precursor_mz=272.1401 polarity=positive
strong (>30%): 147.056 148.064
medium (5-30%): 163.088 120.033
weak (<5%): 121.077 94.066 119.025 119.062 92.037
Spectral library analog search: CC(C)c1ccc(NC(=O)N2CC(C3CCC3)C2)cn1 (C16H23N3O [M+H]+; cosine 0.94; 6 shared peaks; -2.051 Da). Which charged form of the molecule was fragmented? [M+H]+. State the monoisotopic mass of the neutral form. 271.1321. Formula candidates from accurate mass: C10H20F3N3S (-0.7 ppm), C15H17N3O2 (+2.8 ppm), C9H19F2N3O4 (-5.7 ppm), C11H23ClFNO3 (-8.2 ppm), C12H21N3O2S (-9.7 ppm); 18 CHNOPSFCl formulas within 10 ppm. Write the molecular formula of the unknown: C15H17N3O2. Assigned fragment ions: 163.088 C9H11N2O+; 148.064 C8H8N2O+; 147.056 C8H7N2O+. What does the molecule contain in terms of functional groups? amide, pyridine. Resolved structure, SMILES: CC(C)c1ccc(NC(=O)c2cc(C3CC3)on2)cn1. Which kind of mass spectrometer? Bruker timsTOF Pro 2. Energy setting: 60 eV. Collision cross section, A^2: 170.1.
